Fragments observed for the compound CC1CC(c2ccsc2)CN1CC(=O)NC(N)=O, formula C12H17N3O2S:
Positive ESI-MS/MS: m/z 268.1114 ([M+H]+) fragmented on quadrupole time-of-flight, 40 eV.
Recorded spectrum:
high [over 30%]: [97.0110 [C5H5S+] 111.0267 [C6H7S+] 151.0579 [C9H11S+] 180.0845 [C10H14NS+]]
mid [5 to 30%]: [105.0704 117.0702 137.0426 [C8H9S+] 138.0380 [C7H8NS+] 149.0423 [C9H9S+] 182.0807]
low [up to 5%]: [67.0540 [C5H7+] 82.0657 [C5H8N+] 85.0395 [C3H5N2O+] 99.0553 [C4H7N2O+] 101.0712 [C4H9N2O+] 123.0260 [C7H7S+]]
Collision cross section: 161.3
